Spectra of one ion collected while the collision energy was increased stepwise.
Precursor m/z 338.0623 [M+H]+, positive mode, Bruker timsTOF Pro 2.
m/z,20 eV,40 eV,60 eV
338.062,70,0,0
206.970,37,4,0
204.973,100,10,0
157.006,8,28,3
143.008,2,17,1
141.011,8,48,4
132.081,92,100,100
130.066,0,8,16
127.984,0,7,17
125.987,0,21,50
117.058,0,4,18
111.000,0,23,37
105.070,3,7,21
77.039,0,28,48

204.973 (C7H6ClO3S+) dominates at low energy and 132.081 (C9H10N+) at high energy.
fragments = 204.973 C7H6ClO3S+, 141.011 C7H6ClO+, 132.081 C9H10N+, 130.066 C9H8N+, 125.987 C6H3ClO+, 117.058 C8H7N+, 111.000 C6H4Cl+, 105.070 C8H9+
formula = C16H16ClNO3S
smiles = COc1cc(S(=O)(=O)N2CCc3ccccc3C2)ccc1Cl
